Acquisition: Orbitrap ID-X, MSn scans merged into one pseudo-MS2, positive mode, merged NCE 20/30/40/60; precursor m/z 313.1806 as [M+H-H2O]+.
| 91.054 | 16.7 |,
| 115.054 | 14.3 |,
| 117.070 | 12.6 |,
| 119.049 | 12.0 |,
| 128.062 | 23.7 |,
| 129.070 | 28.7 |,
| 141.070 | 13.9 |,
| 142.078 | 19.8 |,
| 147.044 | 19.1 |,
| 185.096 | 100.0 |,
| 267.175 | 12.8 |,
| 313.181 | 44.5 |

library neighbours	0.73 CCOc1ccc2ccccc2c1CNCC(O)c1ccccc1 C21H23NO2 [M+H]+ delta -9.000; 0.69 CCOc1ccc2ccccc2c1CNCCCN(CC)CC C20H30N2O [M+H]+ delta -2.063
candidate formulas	C11H20F2N10 (-0.5 ppm), C17H27FO5 (-1.1 ppm), C12H28ClFN4O3 (+1.5 ppm), C21H22N4 (-1.7 ppm), C20H26O4 (+2.4 ppm); 17 CHNOPSFCl formulas within 5 ppm
formula	C20H26O4
precursor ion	C20H25O3+
rdbe	8
class	Diterpenoids
smiles	CC(C)(O)c1ccc2c(c1)C(=O)CC1C(C)(C(=O)O)CCCC21C
name	15-Hydroxy-7-oxodehydroabietic acid
